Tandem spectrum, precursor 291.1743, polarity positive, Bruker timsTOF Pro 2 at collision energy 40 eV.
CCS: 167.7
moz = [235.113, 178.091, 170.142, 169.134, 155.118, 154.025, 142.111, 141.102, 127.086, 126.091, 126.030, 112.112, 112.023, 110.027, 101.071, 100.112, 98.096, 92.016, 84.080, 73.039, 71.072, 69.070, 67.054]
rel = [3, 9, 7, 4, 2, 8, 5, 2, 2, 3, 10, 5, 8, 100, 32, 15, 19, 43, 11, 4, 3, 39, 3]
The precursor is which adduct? [M+H]+. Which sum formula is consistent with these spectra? C13H26N2O3S. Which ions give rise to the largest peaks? 110.027 C2H8NO2S+, 92.016 C2H6NOS+, 69.070 C5H9+. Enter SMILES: CC(C1CC1)N(C)C(=O)NCCS(=O)(=O)C(C)(C)C. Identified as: 1-(1-cyclopropylethyl)-1-methyl-3-[2-(2-methylpropane-2-sulfonyl)ethyl]urea.
